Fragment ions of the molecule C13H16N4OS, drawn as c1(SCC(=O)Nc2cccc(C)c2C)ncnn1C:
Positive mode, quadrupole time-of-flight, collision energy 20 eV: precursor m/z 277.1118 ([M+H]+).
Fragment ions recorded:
128.028  182, 145.089  61, 156.023  1000, 158.019  49, 259.101  169, 277.112  181
